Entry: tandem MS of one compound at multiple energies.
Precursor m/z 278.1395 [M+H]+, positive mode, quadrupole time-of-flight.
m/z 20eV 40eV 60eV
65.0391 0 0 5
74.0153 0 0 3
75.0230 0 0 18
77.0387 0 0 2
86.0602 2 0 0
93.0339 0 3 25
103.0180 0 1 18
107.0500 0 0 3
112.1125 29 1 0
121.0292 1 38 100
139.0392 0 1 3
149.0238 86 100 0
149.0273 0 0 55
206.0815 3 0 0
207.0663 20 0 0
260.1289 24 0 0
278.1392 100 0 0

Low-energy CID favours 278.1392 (C15H20NO4+), whereas high-energy CID favours 121.0292 (C7H5O2+).
FORMULA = C15H19NO4
SMILES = C(=O)(c1ccc(C(=O)O)cc1)N1CC(C)OC(C)(C)C1
